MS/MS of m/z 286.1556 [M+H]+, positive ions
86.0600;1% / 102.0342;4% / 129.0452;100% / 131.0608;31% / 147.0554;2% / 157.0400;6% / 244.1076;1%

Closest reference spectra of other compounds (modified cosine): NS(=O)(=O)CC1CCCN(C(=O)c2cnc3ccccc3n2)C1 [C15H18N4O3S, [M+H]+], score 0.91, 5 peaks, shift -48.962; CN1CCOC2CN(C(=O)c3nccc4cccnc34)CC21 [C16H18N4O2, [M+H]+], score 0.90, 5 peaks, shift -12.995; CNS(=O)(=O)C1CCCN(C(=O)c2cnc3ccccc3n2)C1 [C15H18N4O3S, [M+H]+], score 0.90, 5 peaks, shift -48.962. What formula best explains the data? C16H19N3O2. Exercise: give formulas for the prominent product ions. 157.0400 C9H5N2O+; 131.0608 C8H7N2+; 129.0452 C8H5N2+. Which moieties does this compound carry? amide; pyridine; pyrrolidine. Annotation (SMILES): CC(C)OC1CCN(C(=O)c2nccc3cccnc23)C1. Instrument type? Bruker timsTOF Pro 2. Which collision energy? 40 eV. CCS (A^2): 165.6.
